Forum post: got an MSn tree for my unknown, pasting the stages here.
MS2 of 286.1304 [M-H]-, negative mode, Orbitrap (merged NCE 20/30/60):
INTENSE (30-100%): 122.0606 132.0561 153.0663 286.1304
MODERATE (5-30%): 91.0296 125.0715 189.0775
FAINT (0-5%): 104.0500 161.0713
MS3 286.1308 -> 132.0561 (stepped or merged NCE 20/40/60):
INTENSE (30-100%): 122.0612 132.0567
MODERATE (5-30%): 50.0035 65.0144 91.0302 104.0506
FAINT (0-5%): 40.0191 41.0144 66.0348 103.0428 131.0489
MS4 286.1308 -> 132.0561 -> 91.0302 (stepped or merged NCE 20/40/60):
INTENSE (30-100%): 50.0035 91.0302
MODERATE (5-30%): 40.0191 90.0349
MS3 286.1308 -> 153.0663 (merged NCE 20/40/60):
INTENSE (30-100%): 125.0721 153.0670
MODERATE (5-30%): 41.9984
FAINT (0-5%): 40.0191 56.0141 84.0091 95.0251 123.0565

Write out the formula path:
C14H16N5O2- -(C7H10N2O2)-> C7H6N3- -(C2H3N)-> C5H3N2-
C14H16N5O2- -(C7H7N3)-> C7H9N2O2-
1. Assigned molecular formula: C14H17N5O2
2. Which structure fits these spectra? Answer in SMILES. c1cc2cn[nH]c2cc1NC(=O)CNC(=O)C1CCCN1
